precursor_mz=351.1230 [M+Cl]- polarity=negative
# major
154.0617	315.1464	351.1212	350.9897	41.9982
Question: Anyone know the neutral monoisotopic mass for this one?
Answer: 316.1535
Question: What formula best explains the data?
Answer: C16H20N4O3
Question: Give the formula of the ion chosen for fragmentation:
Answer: C16H20ClN4O3-
Question: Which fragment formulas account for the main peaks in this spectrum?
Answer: 315.1464 C16H19N4O3-, 154.0617 C6H8N3O2-, 41.9982 CNO-
Question: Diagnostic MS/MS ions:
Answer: 41.9982 = cyanate
Question: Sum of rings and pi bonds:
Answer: 9
Question: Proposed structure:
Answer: CCc1ccc(NC(=O)NCc2cn(C)c(=O)[nH]c2=O)cc1C
Question: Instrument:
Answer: Orbitrap ID-X
Question: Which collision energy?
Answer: stepped or merged NCE 15/20/60
